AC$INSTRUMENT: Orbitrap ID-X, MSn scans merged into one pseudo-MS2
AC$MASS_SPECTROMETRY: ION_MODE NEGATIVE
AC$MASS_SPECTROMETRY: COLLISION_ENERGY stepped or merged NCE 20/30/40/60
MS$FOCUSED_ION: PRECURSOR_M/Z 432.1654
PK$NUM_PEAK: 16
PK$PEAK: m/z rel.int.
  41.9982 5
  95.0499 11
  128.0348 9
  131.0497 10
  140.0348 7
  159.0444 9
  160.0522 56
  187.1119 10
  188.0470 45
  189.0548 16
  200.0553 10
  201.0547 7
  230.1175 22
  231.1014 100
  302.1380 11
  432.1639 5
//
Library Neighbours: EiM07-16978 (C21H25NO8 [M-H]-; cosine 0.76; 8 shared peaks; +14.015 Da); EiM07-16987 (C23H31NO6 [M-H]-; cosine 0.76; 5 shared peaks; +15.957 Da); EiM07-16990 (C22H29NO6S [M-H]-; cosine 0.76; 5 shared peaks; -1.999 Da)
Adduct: [M-H]-
Formula: C22H27NO8
Class: Carboxylic acids and derivatives
Groups: carboxylic acid, amide, benzene ring
Name: EiM07-16994
Smiles: CCCCc1cc(=O)oc2c(C)c(OC(C)C(=O)NC(CCC(=O)O)C(=O)O)ccc12
